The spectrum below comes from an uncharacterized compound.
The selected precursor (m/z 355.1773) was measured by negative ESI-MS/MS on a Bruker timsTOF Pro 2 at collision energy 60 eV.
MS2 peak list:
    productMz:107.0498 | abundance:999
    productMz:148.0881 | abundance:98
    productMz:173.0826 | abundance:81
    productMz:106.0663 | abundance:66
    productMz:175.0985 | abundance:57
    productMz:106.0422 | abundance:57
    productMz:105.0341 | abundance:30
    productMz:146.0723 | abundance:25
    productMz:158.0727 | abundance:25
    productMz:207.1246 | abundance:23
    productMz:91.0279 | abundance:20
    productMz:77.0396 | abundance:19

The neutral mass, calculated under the [M-H]- assumption, is 355.1773 + 1.0073 = 356.1846 Da.
Taking C19H24N4O3 from the 51 candidates at 10 ppm (-0.7 ppm error, RDBE 10).
MS2 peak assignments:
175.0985 C9H11N4-, loss of C10H12O3
173.0826 C9H9N4-, loss of C10H14O3
148.0881 C8H10N3-, loss of C11H13NO3
107.0498 C7H7O-, loss of C12H16N4O2
106.0663 C7H8N-, loss of C12H15N3O3
106.0422 C5H4N3-, loss of C14H19NO3
105.0341 C7H5O-, loss of C12H18N4O2
Confirmed: COC1CC(c2nc(C3CC3)n[nH]2)N(C(=O)COc2ccc(C)cc2)C1 (C19H24N4O3).
